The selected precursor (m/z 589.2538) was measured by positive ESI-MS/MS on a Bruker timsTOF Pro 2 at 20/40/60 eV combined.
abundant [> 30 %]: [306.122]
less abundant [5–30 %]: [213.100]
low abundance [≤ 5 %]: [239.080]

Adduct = [2M+Na]+
Formula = C16H17N3O2
Smiles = CC1CC(NC(=O)c2ccc[nH]2)C(=O)N1c1ccccc1
Name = N-(5-methyl-2-oxo-1-phenylpyrrolidin-3-yl)-1H-pyrrole-2-carboxamide
